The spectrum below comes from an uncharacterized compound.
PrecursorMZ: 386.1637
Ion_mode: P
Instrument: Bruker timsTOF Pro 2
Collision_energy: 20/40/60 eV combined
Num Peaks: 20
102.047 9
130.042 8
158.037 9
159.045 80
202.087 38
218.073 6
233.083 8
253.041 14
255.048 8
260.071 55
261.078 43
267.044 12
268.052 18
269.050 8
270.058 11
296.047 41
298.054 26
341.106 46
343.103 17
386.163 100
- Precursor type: [M+H]+
- Anyone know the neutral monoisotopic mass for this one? 385.1557
- Give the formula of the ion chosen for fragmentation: C21H25ClN3O2+
- Major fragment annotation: 341.106 C19H18ClN2O2+, 260.071 C17H10NO2+, 159.045 C10H7O2+
- Formula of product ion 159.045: C10H7O2+
- Which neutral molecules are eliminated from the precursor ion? C2H7N (dimethylamine or ethylamine) to 341.106
- Formula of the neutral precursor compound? C21H24ClN3O2
- Ring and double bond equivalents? 11
- Which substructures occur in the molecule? amide; tertiary amine; benzene ring; furan; aryl chloride
- Translate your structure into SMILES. CN(C)Cc1ccc(NC(=O)c2oc3ccccc3c2CN(C)C)cc1Cl
